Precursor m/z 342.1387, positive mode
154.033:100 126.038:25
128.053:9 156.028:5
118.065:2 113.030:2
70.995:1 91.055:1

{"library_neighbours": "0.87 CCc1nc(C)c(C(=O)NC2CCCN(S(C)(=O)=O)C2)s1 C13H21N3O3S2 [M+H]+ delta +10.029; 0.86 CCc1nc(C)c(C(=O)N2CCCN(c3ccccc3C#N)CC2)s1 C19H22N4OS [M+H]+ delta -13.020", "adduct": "[M+H]+", "neutral_mass": "341.1310", "formula": "C17H19N5OS", "precursor_ion": "C17H20N5OS+", "smiles": "CCc1nc(C)c(C(=O)NCc2ccc(Cn3cncn3)cc2)s1", "instrument": "Bruker timsTOF Pro 2", "collision_energy": "40 eV", "ccs": "174.6"}
